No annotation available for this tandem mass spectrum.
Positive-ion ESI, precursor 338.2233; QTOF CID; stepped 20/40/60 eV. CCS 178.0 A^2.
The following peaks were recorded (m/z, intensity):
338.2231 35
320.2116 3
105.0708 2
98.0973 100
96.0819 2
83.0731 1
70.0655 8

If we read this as [M+H]+, the neutral should be 338.2233 - 1.0073 = 337.2160 Da.
formula_candidates=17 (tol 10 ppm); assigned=C21H27N3O; error=+1.8 ppm; rdbe=10
Which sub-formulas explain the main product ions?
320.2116 C21H26N3+, loss of water (H2O)
98.0973 C6H12N+, loss of C15H16N2O
70.0655 C4H8N+, loss of C17H20N2O
Putative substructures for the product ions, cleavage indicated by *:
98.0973 *C1CCN(C)CC1
What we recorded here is 2-(4-methylphenyl)-N-{2-[(1-methylpiperidin-4-yl)amino]phenyl}acetamide, with formula C21H27N3O and SMILES Cc1ccc(CC(=O)Nc2ccccc2NC2CCN(C)CC2)cc1.
